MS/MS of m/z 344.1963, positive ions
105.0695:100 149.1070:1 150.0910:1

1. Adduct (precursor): [M+H]+
2. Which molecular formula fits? C19H25N3O3
3. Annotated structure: Cc1ccc(CNC(=O)CN2C(=O)NC3(CCCCC3C)C2=O)cc1
4. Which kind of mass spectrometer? Orbitrap ID-X
5. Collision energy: NCE 30
